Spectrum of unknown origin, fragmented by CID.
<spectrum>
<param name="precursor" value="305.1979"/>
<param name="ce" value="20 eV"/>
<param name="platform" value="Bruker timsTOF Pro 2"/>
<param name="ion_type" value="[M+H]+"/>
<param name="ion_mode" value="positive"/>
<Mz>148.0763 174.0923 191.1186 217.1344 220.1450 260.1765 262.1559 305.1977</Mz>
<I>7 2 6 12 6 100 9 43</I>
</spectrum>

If [M+H]+ is correct, the neutral compound is 305.1979 - 1.0073 = 304.1906 Da.
Against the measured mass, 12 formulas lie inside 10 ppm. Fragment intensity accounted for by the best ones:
C9H24N10S 0.0 ppm, 6%
C16H24N4O2 +2.3 ppm, 100%
C14H29N2O3P -3.1 ppm, 2%
C11H25ClN8 +5.1 ppm, 19%
C9H21FN10O +7.4 ppm, 17%
C16H24N4O2 accounts for m/z 260.1765 as C15H22N3O+, something the runner-up C11H25ClN8 cannot do.
Top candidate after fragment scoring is C16H24N4O2 at +2.3 ppm with RDBE 7.
Main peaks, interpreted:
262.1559 C14H20N3O2+, loss of C2H5N
260.1765 C15H22N3O+, loss of formamide (or NH3 + CO) (CH3NO)
220.1450 C12H18N3O+, loss of C4H7NO
217.1344 C13H17N2O+, loss of C3H8N2O
191.1186 C11H15N2O+, loss of C5H10N2O
148.0763 C9H10NO+, loss of C7H15N3O
Proposed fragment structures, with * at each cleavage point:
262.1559 *CC(=O)Nc1cccc(CN2CCCC2C(N)=O)c1
260.1765 *C1CCCN1Cc1cccc(NC(=O)CC(C)N)c1
220.1450 *Nc1cccc(CN2CCCC2C(N)=O)c1
217.1344 *CC(=O)Nc1cccc(CN2CCCC2*)c1
The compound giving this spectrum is 1-{[3-(3-aminobutanamido)phenyl]methyl}pyrrolidine-2-carboxamide, C16H24N4O2, SMILES O=C(CC(C)N)Nc1cccc(CN2CCCC2C(N)=O)c1.
